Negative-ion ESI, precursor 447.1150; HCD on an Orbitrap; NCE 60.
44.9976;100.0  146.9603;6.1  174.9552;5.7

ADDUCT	[M+HCOO]-
FORMULA	C21H23ClN2O2S
SMILES	c1ccc(C(=O)N2CCCC(C(=O)NCc3ccc(SC)cc3)C2)c(Cl)c1
NAME	1-(2-CHLOROBENZOYL)-N-{[4-(METHYLSULFANYL)PHENYL]METHYL}PIPERIDINE-3-CARBOXAMIDE
